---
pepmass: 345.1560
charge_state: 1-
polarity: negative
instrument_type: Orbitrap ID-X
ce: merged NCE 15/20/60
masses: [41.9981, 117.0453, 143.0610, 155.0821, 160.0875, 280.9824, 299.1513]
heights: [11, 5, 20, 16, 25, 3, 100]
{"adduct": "[M+HCOO]-", "formula": "C16H20N4O2", "smiles": "CC(NC(=O)C1CCN(C)C(=O)C1)c1nc2ccccc2[nH]1", "name": "N-[(1S)-1-(1H-1,3-benzodiazol-2-yl)ethyl]-1-methyl-2-oxopiperidine-4-carboxamide"}
